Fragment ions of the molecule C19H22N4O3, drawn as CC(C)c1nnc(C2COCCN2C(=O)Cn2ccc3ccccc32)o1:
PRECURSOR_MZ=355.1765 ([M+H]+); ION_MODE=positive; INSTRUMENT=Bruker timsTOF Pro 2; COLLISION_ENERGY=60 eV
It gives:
77.040 6
103.055 14
128.051 4
130.066 100
Collision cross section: 182.7
